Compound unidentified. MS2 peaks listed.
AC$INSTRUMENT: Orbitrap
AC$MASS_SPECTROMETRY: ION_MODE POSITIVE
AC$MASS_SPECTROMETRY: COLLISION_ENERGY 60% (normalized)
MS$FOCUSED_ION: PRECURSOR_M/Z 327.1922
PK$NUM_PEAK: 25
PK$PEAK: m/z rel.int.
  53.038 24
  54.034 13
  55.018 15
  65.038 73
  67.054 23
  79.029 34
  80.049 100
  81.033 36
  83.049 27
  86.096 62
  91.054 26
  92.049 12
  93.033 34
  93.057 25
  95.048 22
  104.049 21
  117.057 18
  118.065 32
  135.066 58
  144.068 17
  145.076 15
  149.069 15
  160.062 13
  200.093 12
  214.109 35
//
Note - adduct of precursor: [M+H]+. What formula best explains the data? C17H22N6O. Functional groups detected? tertiary amine; aniline nitrogen; piperidine; furan. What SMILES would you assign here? Cc1nnc2ccc(NCC(c3ccco3)N3CCCCC3)nn12.
